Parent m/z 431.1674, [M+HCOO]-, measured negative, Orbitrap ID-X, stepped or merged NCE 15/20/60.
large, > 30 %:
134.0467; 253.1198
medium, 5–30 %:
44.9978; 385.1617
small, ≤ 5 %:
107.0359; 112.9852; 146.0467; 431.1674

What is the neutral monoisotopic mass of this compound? 386.1703. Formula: C18H22N6O4. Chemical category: Nucleosides, nucleotides, and analogues > Purine nucleosides. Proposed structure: Nc1ccc(CCNc2ncnc3c2ncn3C2OC(CO)C(O)C2O)cc1. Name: APNEA.
